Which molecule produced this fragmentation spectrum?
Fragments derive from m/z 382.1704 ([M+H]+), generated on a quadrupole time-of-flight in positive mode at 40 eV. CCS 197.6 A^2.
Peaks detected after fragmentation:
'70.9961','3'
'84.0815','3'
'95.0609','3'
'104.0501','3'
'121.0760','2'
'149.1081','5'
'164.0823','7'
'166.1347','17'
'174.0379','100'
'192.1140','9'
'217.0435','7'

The [M+H]+ assignment implies a neutral mass of 382.1704 - 1.0073 = 381.1631 Da.
Taking C20H23N5OS from the 78 candidates at 10 ppm (+2.1 ppm error, RDBE 12).
Fragment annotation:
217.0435 C11H9N2OS+, loss of C9H15N3
192.1140 C10H14N3O+, loss of C10H10N2S
174.0379 C10H8NS+, loss of C10H16N4O
166.1347 C9H16N3+, loss of C11H8N2OS
164.0823 C8H10N3O+, loss of C12H14N2S
149.1081 C9H13N2+, loss of C11H11N3OS
84.0815 C5H10N+, loss of C15H14N4OS; tetrahydropyridinium (piperidine type)
Putative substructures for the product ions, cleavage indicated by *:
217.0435 *C(=O)NCc1csc(-c2ccccc2)n1
192.1140 *C(=O)N1CCC(c2ccnn2C)CC1
174.0379 *Cc1csc(-c2ccccc2)n1
166.1347 *N1CCC(c2ccnn2C)CC1
All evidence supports C20H23N5OS with the connectivity Cn1nccc1C1CCN(C(=O)NCc2csc(-c3ccccc3)n2)CC1.
